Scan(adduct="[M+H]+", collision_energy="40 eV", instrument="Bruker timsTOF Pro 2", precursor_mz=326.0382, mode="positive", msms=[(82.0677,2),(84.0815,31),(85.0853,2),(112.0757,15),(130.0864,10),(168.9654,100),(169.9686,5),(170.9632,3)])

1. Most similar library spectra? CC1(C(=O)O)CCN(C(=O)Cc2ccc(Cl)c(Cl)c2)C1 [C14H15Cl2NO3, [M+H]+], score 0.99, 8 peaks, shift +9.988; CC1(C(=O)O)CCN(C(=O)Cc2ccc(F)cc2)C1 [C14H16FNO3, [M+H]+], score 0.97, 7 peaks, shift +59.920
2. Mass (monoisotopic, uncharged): 325.0314
3. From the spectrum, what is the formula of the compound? C14H16BrNO3
4. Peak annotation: 168.9654 C7H6Br+, 130.0864 C6H12NO2+, 112.0757 C6H10NO+, 84.0815 C5H10N+
5. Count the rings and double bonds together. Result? 7
6. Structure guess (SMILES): CC1(C(=O)O)CCN(C(=O)Cc2ccccc2Br)C1
